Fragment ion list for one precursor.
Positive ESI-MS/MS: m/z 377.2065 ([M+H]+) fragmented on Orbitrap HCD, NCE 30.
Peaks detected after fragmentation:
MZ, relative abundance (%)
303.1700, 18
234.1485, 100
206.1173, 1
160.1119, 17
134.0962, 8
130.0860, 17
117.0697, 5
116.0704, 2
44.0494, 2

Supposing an [M+H]+ ion, M works out to 377.2065 - 1.0073 = 376.1992 Da.
Considering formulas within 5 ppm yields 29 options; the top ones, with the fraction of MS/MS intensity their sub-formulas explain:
C18H30F2N2O2S -1.0 ppm, 100%
C14H29N6O4P +1.2 ppm, 100%
C20H28N2O5 -1.6 ppm, 100%
C13H25FN8O4 +2.5 ppm, 100%
Fragment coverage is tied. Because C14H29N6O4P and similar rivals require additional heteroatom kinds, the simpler C20H28N2O5 is chosen (-1.6 ppm; RDBE 8).
Peak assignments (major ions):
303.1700 C17H23N2O3+, loss of C3H6O2
234.1485 C14H20NO2+, loss of C6H9NO3
160.1119 C11H14N+, loss of C9H15NO5
134.0962 C9H12N+, loss of C11H17NO5
130.0860 C6H12NO2+, loss of C14H17NO3
117.0697 C9H9+, loss of C11H20N2O5
Each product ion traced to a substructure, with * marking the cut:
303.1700 *C(CCc1ccccc1)NC(C)C(=O)N1CCCC1C(=O)O
234.1485 *C(C)NC(CCc1ccccc1)C(=O)OCC
160.1119 *C(C)NC(*)CCc1ccccc1
134.0962 *NC(*)CCc1ccccc1
Chemical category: Carboxylic acids and derivatives / Amino acids, peptides, and analogues
Spectrum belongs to enalapril (C20H28N2O5); structure given as CCOC(=O)C(CCc1ccccc1)NC(C)C(=O)N1CCCC1C(=O)O.
